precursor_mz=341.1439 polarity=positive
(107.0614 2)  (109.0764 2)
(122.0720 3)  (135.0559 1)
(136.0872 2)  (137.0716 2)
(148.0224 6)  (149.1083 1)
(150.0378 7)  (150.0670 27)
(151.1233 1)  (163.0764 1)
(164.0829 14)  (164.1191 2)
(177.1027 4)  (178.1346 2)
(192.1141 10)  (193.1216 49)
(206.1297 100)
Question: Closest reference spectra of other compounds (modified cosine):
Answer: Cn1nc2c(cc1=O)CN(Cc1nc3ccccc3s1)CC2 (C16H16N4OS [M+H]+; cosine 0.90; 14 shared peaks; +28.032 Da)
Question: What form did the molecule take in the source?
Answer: [M+H]+
Question: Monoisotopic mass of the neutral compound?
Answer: 340.1358
Question: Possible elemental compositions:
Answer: C13H24O10 (-1.0 ppm), C18H20N4OS (+2.5 ppm), C15H30ClO2PS (-7.8 ppm), C17H19F3N2O2 (-9.5 ppm); 61 CHNOPSFCl formulas within 10 ppm
Question: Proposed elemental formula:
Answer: C18H20N4OS
Question: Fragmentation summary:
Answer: 206.1297 C11H16N3O+; 193.1216 C10H15N3O+; 150.0670 C7H8N3O+
Question: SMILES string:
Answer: CCCn1nc2c(cc1=O)CN(Cc1nc3ccccc3s1)CC2
Question: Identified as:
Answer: 6-[(1,3-benzothiazol-2-yl)methyl]-2-propyl-2H,3H,5H,6H,7H,8H-pyrido[4,3-c]pyridazin-3-one
Question: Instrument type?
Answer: Bruker timsTOF Pro 2
Question: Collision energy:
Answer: 40 eV
Question: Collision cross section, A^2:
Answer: 189.4
